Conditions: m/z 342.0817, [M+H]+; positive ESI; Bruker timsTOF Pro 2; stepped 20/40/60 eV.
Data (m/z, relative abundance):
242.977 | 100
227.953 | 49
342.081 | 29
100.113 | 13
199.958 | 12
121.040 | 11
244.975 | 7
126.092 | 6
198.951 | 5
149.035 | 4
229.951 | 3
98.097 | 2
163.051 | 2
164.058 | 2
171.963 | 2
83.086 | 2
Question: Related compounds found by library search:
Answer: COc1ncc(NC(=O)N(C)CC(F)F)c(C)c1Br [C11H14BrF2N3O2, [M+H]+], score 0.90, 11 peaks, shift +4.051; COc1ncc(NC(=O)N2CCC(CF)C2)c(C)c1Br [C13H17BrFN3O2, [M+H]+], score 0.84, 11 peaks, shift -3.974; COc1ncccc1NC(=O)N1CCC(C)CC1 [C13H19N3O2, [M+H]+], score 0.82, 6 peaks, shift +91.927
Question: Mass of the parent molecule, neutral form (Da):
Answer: 341.0739
Question: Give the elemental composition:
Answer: C14H20BrN3O2
Question: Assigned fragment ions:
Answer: 242.977 C8H8BrN2O2+, 227.953 C7H5BrN2O2+, 100.113 C6H14N+
Question: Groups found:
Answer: methoxy, urea, pyridine, pyrrolidine, aryl bromide
Question: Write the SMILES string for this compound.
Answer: CCC1CCCN1C(=O)Nc1cnc(OC)c(Br)c1C
Question: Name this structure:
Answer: N-(5-bromo-6-methoxy-4-methylpyridin-3-yl)-2-ethylpyrrolidine-1-carboxamide
